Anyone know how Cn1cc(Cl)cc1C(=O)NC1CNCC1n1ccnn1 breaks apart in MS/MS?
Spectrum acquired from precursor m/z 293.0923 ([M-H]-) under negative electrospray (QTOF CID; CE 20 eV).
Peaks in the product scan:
(293.0929,100%) C12H14ClN6O-
(265.0869,90%) C12H14ClN4O-
(222.0434,36%)
(150.0669,36%) C7H8N3O-
(124.0873,14%) C6H10N3-
(139.9894,13%) C6H3ClNO-
(249.0546,11%) C11H10ClN4O-
(99.9956,6%) C4H3ClN-
(266.0861,4%)
(224.0608,4%) C10H11ClN3O-
(114.0114,4%) C5H5ClN-
(181.0150,3%)
(122.0712,2%) C6H8N3-
Ion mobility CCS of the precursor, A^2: 166.1
